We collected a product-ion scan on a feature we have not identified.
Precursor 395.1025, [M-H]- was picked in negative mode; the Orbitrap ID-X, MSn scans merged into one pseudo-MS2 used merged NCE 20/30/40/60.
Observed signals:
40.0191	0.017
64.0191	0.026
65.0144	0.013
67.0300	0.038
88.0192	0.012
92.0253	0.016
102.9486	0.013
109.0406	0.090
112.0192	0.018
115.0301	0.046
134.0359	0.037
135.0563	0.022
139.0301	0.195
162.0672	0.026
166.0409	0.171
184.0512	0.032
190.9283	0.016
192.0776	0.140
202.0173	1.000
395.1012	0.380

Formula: C19H17ClN6O2
Smiles: CC(=O)c1cc(C(=O)NC(C)Cn2ccc(-c3ccc(C#N)c(Cl)c3)n2)[nH]n1
